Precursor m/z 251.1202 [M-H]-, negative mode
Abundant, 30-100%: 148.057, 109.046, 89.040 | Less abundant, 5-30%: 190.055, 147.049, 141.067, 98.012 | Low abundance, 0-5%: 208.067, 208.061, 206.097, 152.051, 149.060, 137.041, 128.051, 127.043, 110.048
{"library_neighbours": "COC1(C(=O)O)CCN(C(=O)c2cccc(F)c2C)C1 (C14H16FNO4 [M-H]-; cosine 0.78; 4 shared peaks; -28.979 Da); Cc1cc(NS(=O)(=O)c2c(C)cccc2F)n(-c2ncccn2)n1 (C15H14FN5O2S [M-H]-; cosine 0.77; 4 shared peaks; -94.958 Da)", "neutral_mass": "252.1274", "formula": "C13H17FN2O2", "fragments": "148.057 C9H7FN-; 109.046 C7H6F-; 89.040 C7H5-", "smiles": "Cc1cc(F)cc(C(=O)NC(C(N)=O)C(C)C)c1", "instrument": "Bruker timsTOF Pro 2", "collision_energy": "40 eV", "ccs": "160.1"}
